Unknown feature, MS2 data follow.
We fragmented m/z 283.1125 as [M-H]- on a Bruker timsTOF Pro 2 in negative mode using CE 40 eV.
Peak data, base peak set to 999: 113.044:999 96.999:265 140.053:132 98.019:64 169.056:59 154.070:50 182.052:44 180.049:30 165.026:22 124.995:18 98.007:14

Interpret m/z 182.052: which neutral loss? C5H9O2
Proposed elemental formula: C13H20N2O3S
Ring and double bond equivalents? 5
Compound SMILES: CCCN(CC(=O)O)C(=O)c1scnc1C(C)(C)C
So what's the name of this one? 2-[1-(4-tert-butyl-1,3-thiazol-5-yl)-N-propylformamido]acetic acid
